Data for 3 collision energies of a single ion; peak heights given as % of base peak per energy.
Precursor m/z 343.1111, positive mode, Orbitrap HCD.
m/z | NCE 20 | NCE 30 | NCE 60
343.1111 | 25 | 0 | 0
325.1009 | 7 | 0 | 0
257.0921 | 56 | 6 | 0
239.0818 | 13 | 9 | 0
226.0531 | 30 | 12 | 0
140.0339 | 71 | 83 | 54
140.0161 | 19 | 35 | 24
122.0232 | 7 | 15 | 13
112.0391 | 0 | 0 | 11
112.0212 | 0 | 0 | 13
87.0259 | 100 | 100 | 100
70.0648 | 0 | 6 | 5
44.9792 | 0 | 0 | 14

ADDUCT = [M+H]+
FRAGMENTS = 257.0921 C14H13N2O3+; 239.0818 C14H11N2O2+; 122.0232 C6H4NO2+; 87.0259 C4H7S+; 44.9792 CHS+
FORMULA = C18H18N2O3S
SMILES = c1c(NC(=O)c2cccnc2OC2CCSC2)cccc1C(C)=O
